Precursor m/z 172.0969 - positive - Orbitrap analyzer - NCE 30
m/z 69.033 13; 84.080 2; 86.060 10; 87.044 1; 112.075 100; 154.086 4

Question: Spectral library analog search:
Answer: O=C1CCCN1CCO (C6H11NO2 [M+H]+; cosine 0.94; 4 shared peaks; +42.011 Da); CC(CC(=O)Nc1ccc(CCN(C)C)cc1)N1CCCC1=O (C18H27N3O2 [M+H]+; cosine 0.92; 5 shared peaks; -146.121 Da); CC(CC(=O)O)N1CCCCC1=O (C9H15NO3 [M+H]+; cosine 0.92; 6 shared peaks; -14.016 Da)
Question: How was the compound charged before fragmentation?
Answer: [M+H]+
Question: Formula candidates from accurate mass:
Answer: C8H13NO3 (+0.5 ppm)
Question: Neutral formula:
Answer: C8H13NO3
Question: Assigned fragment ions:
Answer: 154.086 C8H12NO2+, 112.075 C6H10NO+, 86.060 C4H8NO+, 69.033 C4H5O+
Question: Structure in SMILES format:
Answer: CC(CC(=O)O)N1CCCC1=O
